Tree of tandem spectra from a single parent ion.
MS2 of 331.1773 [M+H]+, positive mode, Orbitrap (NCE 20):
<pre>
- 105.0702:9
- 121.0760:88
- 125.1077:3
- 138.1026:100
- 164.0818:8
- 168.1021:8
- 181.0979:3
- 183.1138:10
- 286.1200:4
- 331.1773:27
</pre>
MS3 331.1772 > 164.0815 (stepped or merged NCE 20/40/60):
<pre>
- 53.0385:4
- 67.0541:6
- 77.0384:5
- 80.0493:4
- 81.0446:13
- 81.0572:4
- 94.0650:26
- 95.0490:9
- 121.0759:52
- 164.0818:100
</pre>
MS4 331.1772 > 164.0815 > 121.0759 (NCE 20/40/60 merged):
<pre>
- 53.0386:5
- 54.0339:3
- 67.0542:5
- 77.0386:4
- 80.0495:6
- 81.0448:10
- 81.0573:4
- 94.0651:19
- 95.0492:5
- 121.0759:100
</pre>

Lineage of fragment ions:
C17H23N4O3+ -(C9H13NO2)-> C8H10N3O+ -(CHNO)-> C7H9N2+
{"formula": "C17H22N4O3", "smiles": "CCOc1ccc(NC(=O)NC2CCc3[nH]ncc3C2)cc1OC"}
